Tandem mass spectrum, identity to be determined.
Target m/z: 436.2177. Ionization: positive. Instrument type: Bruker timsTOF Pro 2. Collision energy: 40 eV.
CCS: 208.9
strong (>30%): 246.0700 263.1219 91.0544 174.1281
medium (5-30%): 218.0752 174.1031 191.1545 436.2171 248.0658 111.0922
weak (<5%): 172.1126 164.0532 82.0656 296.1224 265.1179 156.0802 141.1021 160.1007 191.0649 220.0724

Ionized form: [M+H]+. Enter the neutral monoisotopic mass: 435.2093. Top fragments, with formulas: 263.1219 C14H19N2OS+; 246.0700 C12H12N3OS+; 218.0752 C11H12N3S+; 174.1281 C12H16N+; 91.0544 C7H7+. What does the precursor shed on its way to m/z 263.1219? C10H11N3. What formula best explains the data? C24H29N5OS. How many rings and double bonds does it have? 13. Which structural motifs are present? amide, tertiary amine, thioether, benzene ring, piperidine. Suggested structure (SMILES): Cc1ccc(-n2cnnc2SCC(=O)NC2CCN(Cc3ccccc3)CC2)cc1C. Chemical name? N-(1-benzylpiperidin-4-yl)-2-{[4-(3,4-dimethylphenyl)-4H-1,2,4-triazol-3-yl]sulfanyl}acetamide.
